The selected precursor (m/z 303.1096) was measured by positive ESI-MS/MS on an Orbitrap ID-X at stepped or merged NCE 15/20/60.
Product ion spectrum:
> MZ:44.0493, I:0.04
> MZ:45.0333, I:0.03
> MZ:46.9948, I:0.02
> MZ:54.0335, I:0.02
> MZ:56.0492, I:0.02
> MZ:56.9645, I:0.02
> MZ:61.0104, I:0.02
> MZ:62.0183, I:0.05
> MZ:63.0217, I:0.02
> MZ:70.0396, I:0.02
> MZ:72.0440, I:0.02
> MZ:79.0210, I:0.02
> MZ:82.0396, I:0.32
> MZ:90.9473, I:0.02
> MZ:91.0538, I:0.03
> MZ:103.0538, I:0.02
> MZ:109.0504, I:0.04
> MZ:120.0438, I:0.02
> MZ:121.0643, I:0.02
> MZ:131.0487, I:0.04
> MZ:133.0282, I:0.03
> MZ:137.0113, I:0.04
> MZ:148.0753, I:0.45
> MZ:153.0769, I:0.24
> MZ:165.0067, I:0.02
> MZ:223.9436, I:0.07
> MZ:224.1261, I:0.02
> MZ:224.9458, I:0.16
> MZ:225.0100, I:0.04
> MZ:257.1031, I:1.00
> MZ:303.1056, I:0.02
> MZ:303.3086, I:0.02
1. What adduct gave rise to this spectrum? [M+H]+
2. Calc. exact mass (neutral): 302.1015
3. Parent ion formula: C14H15N4O4+
4. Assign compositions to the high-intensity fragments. 257.1031 C13H13N4O2+; 137.0113 C6H3NO3+; 133.0282 C8H5O2+; 45.0333 C2H5O+; 44.0493 C2H6N+
5. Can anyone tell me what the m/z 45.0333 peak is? C2H5O+
6. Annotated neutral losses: CH2O2 (formic acid (or H2O + CO)) to 257.1031
7. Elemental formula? C14H14N4O4
8. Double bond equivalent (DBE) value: 10
9. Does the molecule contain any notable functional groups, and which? carboxylic acid; amide; benzene ring
10. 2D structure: O=C(O)C1c2ccccc2OCCN1C(=O)Cn1nccn1
11. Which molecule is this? 4-[2-(2H-1,2,3-triazol-2-yl)acetyl]-2,3,4,5-tetrahydro-1,4-benzoxazepine-5-carboxylic acid
